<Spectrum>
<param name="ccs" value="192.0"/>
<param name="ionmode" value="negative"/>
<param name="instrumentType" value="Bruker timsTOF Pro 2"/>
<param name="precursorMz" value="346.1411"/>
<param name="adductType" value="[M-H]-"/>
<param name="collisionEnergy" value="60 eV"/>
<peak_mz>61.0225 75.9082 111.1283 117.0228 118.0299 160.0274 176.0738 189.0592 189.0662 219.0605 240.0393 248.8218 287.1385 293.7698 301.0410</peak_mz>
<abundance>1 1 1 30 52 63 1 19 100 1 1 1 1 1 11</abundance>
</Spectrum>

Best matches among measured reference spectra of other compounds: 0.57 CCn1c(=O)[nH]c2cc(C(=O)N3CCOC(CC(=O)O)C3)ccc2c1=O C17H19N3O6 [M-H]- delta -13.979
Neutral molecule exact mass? 347.1481
Deduce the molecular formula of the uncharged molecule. C17H21N3O5
Key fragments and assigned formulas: 189.0662 C10H9N2O2-
Give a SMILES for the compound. CCn1c(=O)[nH]c2cc(C(=O)N3CC(C)OC(CO)C3)ccc2c1=O
